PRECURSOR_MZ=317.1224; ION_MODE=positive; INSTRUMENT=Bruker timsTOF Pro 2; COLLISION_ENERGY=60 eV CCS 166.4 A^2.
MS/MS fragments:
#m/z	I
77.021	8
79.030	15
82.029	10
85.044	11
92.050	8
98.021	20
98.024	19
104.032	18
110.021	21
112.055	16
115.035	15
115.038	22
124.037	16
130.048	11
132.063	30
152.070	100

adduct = [M+H]+
formula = C13H15F3N4O2
smiles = CC(=O)N1CC(NC(=O)c2cncnc2)CCC1C(F)(F)F
